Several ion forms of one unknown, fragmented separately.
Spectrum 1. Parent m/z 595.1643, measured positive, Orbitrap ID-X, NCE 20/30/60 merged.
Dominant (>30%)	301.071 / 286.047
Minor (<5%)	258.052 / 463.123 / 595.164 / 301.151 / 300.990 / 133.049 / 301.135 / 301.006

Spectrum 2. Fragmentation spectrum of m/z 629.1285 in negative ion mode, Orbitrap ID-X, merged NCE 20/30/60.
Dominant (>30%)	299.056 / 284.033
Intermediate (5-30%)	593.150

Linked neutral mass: 594.1570 from 595.1643 as [M+H]+; 594.1591 from 629.1285 as [M+Cl]-
{"formula": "C27H30O15", "fragments": "from the [M+Cl]- precursor, 593.150 C27H29O15-; 299.056 C16H11O6-; 284.033 C15H8O6-", "class": "Phenylpropanoids and polyketides / Flavonoids", "smiles": "COc1cc(-c2cc(=O)c3c(O)cc(OC4OC(CO)C(O)C(O)C4OC4OCC(O)(CO)C4O)cc3o2)ccc1O", "name": "3'-Methoxyapiin"}
